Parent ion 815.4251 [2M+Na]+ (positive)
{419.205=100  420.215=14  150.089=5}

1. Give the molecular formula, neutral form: C22H28N4O3
2. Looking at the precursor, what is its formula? C44H56N8NaO6+
3. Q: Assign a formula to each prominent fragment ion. 419.205 C22H28N4NaO3+; 150.089 C7H13NNaO+
4. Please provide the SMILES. CC(C)CC(=O)N1CCC(NC(=O)c2ncccc2OCc2ccncc2)CC1
5. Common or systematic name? N-[1-(3-methylbutanoyl)piperidin-4-yl]-3-[(pyridin-4-yl)methoxy]pyridine-2-carboxamide
6. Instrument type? Bruker timsTOF Pro 2
7. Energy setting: stepped 20/40/60 eV
8. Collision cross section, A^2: 274.7
